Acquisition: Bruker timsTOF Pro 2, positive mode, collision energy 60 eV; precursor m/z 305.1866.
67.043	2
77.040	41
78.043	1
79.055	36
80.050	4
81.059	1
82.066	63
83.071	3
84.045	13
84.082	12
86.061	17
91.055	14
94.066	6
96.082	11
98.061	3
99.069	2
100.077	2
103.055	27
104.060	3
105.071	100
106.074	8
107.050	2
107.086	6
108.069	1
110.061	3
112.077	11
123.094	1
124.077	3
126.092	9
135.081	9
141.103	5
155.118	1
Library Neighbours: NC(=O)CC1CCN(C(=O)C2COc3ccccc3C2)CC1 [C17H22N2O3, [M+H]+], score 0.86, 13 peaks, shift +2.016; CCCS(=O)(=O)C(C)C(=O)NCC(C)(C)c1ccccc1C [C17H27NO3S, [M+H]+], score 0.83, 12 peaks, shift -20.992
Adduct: [M+H]+
Candidate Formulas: C17H24N2O3 (+2.1 ppm), C15H26F2N2S (+2.8 ppm), C17H27ClF2 (+7.9 ppm); 15 CHNOPSFCl formulas within 10 ppm
Formula: C17H24N2O3
Smiles: Cc1c(C)cccc1OCC(=O)N1CCC(C(=O)NC)CC1
Name: 1-[2-(2,3-dimethylphenoxy)acetyl]-N-methylpiperidine-4-carboxamide
